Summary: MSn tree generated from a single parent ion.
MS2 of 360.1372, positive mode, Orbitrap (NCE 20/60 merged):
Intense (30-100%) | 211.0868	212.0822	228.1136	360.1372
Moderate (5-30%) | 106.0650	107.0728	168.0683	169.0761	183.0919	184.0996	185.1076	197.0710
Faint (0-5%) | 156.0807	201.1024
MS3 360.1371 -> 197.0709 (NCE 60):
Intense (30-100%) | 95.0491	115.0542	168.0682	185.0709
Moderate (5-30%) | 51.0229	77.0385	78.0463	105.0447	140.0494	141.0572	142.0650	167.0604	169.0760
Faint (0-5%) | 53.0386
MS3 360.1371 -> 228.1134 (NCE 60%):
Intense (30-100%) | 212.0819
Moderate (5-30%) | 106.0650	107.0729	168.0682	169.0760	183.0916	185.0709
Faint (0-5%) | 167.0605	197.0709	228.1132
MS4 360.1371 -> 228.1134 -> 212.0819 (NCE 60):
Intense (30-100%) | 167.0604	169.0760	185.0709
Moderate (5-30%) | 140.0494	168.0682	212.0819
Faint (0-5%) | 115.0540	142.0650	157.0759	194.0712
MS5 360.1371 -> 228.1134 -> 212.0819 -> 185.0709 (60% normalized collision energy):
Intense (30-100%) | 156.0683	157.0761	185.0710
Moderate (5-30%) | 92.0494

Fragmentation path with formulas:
C18H22N3O3S+ -(C6H13NO2S)-> C12H9N2O+
C18H22N3O3S+ -(C5H8O2S)-> C13H14N3O+ -(CH4)-> C12H10N3O+ -(CHN)-> C11H9N2O+
1. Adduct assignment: [M+H]+
2. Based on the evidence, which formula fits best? C18H21N3O3S
3. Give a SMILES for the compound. CN(c1ccccc1)c1ccc(C(=O)NC2CCS(=O)(=O)CC2)cn1
